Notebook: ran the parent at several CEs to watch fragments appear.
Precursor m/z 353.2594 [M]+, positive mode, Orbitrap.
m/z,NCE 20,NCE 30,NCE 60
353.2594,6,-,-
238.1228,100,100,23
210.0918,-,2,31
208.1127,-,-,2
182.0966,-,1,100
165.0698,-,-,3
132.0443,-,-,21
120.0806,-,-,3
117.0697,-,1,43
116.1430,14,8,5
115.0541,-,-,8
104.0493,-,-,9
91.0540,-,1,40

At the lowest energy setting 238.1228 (C16H16NO+) is the base peak; at the highest, 182.0966 (C13H12N+) is.
{"fragments": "238.1228 C16H16NO+; 210.0918 C14H12NO+; 182.0966 C13H12N+; 132.0443 C8H6NO+; 116.1430 C7H18N+", "formula": "C23H33N2O+", "smiles": "CC(C)[N+](C)(CCC(C(N)=O)(c1ccccc1)c1ccccc1)C(C)C", "name": "isopropamide"}
